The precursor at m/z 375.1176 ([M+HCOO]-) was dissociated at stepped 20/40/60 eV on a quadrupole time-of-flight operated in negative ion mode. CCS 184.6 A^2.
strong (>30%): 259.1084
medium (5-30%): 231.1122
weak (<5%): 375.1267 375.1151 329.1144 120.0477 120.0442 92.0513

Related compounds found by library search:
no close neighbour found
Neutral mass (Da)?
330.1191
Chemical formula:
C15H17F3N2O3
Product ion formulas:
259.1084 C14H15N2O3-
Write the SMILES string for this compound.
NC(=O)c1ccc(C(=O)N2CCCCC2C(O)C(F)(F)F)cc1
